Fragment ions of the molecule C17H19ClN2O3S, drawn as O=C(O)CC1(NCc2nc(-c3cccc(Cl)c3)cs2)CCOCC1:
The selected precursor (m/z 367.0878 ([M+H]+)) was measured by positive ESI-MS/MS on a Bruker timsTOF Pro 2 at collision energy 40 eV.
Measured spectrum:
84.0810; 5 <C5H10N+> / 113.0594; 3 <C6H9O2+> / 128.0701; 4 <C6H10NO2+> / 143.0731; 2 /
167.9802; 22 / 173.0296; 5 <C10H7NS+> / 196.0002; 18 / 207.9988; 100 <C10H7ClNS+>
Collision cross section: 255.0
